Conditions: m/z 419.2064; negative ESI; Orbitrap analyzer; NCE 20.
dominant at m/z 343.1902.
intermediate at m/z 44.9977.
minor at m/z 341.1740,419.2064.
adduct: [M+HCOO]-
formula: C22H30O5
smiles: C1(O)(C(=O)CO)CCC2C3CC(C)C4=CC(=O)C=CC4(C)C3C(O)CC21C
name: methylprednisolone
